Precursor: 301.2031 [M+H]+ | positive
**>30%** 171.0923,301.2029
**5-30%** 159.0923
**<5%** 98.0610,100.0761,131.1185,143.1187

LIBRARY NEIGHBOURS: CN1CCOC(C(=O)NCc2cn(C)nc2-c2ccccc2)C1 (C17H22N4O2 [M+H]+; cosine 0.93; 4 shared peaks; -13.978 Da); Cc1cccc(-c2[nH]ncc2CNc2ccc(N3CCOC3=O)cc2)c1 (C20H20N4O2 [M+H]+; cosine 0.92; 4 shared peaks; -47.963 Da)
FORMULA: C17H24N4O
PRECURSOR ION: C17H25N4O+
FRAGMENTS: 171.0923 C11H11N2+, 159.0923 C10H11N2+, 100.0761 C5H10NO+
SMILES: Cc1ncc(CN2CC(O)C(N(C)C)C2)n1-c1ccccc1
NAME: (3S,4S)-4-(dimethylamino)-1-[(2-methyl-1-phenyl-1H-imidazol-5-yl)methyl]pyrrolidin-3-ol
INSTRUMENT: Bruker timsTOF Pro 2
COLLISION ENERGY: 20 eV
CCS: 172.9
